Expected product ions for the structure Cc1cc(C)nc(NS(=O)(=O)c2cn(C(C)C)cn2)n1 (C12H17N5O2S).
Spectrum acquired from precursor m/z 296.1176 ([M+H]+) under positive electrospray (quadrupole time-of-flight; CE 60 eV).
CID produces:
strong (>30%): 67.029 [C3H3N2+] 69.045 [C3H5N2+] 87.001 [C2H3N2S+] 95.060 [C5H7N2+] 96.068 [C5H8N2+] 107.060 [C6H7N2+] 109.076 [C6H9N2+] 124.088 [C6H10N3+] 130.991 [C3H3N2O2S+]
medium (5-30%): 80.050 [C5H6N+] 81.057 123.080
